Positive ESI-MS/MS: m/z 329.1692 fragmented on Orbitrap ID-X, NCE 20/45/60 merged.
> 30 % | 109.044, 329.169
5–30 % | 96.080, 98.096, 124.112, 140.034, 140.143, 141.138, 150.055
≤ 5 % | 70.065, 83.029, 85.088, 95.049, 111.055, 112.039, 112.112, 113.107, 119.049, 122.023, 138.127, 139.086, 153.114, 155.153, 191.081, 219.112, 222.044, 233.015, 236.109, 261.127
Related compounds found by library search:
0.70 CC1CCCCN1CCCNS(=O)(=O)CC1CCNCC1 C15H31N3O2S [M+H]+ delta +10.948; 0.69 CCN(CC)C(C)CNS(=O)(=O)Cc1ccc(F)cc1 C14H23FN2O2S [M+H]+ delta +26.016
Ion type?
[M+H]+
Possible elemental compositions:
C16H25FN2O2S (-0.5 ppm), C16H22F6 (-2.0 ppm), C17H29O2PS (-2.0 ppm); 22 CHNOPSFCl formulas within 5 ppm
Which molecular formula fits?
C16H25FN2O2S
Which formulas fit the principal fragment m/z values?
141.138 C8H17N2+, 140.143 C9H18N+, 138.127 C9H16N+, 124.112 C8H14N+, 109.044 C7H6F+, 98.096 C6H12N+, 96.080 C6H10N+
Can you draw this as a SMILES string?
CC(C)N1CCC(CNS(=O)(=O)Cc2ccc(F)cc2)CC1
